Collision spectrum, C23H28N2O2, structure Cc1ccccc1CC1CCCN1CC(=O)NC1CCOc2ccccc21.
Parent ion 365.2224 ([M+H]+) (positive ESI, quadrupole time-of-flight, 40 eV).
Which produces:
SMALL (0-5%) at m/z 233.1653 79.0545 103.0551 70.0654.
LARGE (30-100%) at m/z 133.0658 105.0707 188.1442.
